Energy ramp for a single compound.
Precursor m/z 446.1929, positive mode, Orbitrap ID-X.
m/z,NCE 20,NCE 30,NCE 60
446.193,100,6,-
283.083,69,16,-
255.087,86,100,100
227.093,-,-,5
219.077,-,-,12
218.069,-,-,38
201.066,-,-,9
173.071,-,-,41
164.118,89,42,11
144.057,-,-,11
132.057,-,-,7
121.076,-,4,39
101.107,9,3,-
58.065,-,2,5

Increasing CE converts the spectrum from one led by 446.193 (C23H24N7O3+) to one led by 255.087 (C13H11N4O2+).
How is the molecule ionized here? [M+H]+
Predicted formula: C23H23N7O3
Structural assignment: COc1ccc(-c2cc3c(=O)n(CC(=O)N4CCN(c5ccccn5)CC4)ncn3n2)cc1
